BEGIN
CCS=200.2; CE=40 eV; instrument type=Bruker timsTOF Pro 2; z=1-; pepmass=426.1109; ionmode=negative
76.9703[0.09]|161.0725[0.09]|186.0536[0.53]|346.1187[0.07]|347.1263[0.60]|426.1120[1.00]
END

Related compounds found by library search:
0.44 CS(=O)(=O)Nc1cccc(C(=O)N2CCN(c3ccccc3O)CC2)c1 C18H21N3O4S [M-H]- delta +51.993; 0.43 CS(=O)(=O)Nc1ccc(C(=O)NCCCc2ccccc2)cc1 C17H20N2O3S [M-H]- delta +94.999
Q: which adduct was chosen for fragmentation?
[M-H]-
Determine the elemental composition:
C19H20F3N3O3S
Q: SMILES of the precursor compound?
C1CN(c2cccc(C(F)(F)F)c2)CCN1C(=O)c1cccc(NS(C)(=O)=O)c1
